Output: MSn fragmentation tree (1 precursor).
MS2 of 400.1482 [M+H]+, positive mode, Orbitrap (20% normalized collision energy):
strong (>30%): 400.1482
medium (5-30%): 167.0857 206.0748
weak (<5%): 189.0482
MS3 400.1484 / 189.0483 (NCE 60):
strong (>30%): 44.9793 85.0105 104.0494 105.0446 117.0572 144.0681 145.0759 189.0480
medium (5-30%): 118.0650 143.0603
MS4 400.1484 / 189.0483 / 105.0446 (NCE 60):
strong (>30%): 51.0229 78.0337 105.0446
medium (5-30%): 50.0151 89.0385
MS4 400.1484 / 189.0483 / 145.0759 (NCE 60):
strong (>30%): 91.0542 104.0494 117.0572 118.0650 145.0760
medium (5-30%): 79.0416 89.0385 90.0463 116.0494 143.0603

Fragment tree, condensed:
C24H22N3OS+, minus C14H13NO gives C10H9N2S+, minus CS gives C9H9N2+
- Proposed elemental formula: C24H21N3OS
- Annotated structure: O=C(NCCc1csc(-c2ccncc2)n1)C(c1ccccc1)c1ccccc1
